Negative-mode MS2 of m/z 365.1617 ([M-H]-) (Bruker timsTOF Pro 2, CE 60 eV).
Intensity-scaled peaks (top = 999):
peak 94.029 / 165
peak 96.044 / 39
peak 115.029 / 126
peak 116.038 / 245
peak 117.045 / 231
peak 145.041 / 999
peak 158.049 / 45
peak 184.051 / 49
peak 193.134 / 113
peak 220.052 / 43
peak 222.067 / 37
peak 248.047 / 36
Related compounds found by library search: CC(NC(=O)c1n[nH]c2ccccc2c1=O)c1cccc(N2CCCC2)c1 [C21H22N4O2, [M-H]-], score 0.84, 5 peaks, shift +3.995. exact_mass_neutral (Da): 366.1692. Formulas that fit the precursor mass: C20H22N4O3 (-0.6 ppm), C18H29F3S2 (+7.4 ppm), C15H28ClFN4OS (+9.1 ppm); 66 CHNOPSFCl formulas within 10 ppm. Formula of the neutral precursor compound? C20H22N4O3. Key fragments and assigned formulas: 193.134 C11H17N2O-; 145.041 C8H5N2O-; 117.045 C7H5N2-; 115.029 C7H3N2-; 94.029 C5H4NO-. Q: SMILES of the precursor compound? CN1CCC(N(Cc2ccco2)C(=O)c2n[nH]c3ccccc3c2=O)CC1.
